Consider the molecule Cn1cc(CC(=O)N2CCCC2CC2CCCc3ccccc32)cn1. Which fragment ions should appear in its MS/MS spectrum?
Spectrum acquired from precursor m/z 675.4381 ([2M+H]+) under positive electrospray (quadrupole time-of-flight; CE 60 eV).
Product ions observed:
<Mz>70.065 95.060 123.055 131.086 199.151 208.146 216.175 338.223</Mz>
<intensity>11 10 8 29 5 13 35 100</intensity>
<ann>"C4H8N+" "C5H7N2+" "C6H7N2O+" "C10H11+" "C15H19+" "C11H18N3O+" "C15H22N+" "C21H28N3O+"</ann>
Collision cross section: 260.2
